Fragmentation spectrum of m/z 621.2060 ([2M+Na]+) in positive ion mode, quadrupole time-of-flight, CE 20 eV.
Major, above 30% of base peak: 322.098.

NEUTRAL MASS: 299.1081
FORMULA: C13H15F2N3O3
